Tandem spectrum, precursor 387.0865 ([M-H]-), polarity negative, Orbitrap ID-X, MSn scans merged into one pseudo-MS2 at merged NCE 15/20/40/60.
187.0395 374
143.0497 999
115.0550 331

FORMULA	C23H16O6
FRAGMENTS	187.0395 C11H7O3-; 143.0497 C10H7O-; 115.0550 C9H7-
NAME	Pamoic acid
SMILES	O=C(O)c1cc2ccccc2c(Cc2c(O)c(C(=O)O)cc3ccccc23)c1O
